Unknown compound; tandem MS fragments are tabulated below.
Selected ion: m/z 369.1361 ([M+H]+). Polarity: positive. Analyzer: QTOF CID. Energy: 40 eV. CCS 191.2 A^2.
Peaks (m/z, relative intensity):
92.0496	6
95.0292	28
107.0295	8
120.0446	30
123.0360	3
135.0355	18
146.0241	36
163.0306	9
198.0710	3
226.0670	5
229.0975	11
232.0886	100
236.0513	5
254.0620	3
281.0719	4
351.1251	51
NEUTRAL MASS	368.1285
PRECURSOR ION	C19H18FN4O3+
FRAGMENTS	351.1251 C19H16FN4O2+, 232.0886 C12H11FN3O+, 146.0241 C8H4NO2+
FORMULA	C19H17FN4O3
RDBE	13
GROUPS	carboxylic acid; amide; benzene ring; aryl fluoride
SMILES	CC(C)c1nc(C(=O)Nc2ccccc2C(=O)O)nn1-c1cccc(F)c1
